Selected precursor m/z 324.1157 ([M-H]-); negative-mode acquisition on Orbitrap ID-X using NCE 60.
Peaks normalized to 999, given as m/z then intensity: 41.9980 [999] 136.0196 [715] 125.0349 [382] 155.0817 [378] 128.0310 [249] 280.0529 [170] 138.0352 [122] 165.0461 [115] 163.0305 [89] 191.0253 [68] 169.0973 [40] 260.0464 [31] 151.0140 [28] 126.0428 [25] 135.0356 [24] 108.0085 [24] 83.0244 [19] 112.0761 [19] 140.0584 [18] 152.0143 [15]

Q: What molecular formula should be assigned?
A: C15H17F2N3O3
Q: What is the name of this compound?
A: 2-(4,4-diethyl-2,5-dioxoimidazolidin-1-yl)-N-(2,4-difluorophenyl)acetamide
Q: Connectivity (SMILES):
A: CCC1(CC)NC(=O)N(CC(=O)Nc2ccc(F)cc2F)C1=O
